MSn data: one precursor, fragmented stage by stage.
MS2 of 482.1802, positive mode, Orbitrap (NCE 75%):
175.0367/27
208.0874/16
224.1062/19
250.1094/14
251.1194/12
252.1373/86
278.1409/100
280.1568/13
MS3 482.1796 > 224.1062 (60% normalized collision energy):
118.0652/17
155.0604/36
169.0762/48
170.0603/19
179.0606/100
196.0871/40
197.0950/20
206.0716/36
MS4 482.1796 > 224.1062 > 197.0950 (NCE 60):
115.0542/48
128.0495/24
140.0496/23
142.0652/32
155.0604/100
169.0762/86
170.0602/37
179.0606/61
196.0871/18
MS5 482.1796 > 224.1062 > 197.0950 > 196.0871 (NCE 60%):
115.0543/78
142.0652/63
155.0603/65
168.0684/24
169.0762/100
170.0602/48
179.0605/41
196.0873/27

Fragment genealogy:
C25H23F3N5O2+ -(C10H9F3N4O)-> C15H14NO+ -(CHN)-> C14H13O+ -(H)-> C14H12O+
Identify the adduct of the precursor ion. [M+H]+
Proposed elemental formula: C25H22F3N5O2
Elucidated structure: CCn1cc(-c2ccc3c(c2)CCN3C(=O)Cc2cccc(OC(F)(F)F)c2)c2c(N)ncnc21
Compound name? RIPK1-IN-7
